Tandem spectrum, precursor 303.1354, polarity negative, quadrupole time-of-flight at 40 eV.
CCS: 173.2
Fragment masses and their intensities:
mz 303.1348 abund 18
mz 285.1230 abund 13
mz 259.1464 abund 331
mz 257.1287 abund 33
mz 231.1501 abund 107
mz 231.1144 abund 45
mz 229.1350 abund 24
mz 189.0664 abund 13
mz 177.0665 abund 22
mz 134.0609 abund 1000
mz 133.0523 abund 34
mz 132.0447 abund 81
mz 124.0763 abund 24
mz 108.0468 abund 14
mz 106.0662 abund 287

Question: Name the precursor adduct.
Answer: [M-H]-
Question: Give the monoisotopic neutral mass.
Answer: 304.1423
Question: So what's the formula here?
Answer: C16H20N2O4
Question: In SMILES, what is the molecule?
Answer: [nH]1c(C2CC2)cc(C(=O)N2CCC(CC(=O)O)CC2)cc1=O
Question: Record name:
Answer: 2-[1-(6-cyclopropyl-2-oxo-1,2-dihydropyridine-4-carbonyl)piperidin-4-yl]acetic acid
